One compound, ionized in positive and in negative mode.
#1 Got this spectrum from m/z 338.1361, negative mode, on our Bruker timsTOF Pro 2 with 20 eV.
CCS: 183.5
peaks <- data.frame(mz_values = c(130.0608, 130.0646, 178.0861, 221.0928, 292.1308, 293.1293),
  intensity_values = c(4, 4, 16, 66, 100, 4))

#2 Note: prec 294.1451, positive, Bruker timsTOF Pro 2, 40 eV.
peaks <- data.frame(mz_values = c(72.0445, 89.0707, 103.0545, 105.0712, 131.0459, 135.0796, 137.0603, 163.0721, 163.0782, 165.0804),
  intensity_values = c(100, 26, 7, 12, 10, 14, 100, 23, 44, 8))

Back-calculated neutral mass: 293.1379 from 338.1361 as [M+HCOO]-; 293.1378 from 294.1451 as [M+H]+.
Formula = C14H19N3O4
Fragments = from the [M+HCOO]- precursor, 292.1308 C14H18N3O4-, 221.0928 C11H13N2O3-, 178.0861 C10H12NO2-, 130.0646 C9H8N-, 130.0608 C4H8N3O2-
Smiles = COc1cccc2c1OCC(NC(=O)NCCC(N)=O)C2
